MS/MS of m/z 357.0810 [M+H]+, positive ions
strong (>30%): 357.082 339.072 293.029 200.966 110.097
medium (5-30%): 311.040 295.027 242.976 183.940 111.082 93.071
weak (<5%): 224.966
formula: C15H21BrN2O3
fragments: 339.072 C15H20BrN2O2+, 293.029 C13H14BrN2O+, 200.966 C6H6BrN2O+, 183.940 C6H3BrNO+, 110.097 C7H12N+
groups: amide, alcohol, pyridine, aryl bromide
smiles: CCOC1CC(CO)(NC(=O)c2ccc(Br)cn2)C1(C)C
name: 5-bromo-N-[3-ethoxy-1-(hydroxymethyl)-2,2-dimethylcyclobutyl]pyridine-2-carboxamide
instrument: Bruker timsTOF Pro 2
collision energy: 20 eV
ccs: 173.9
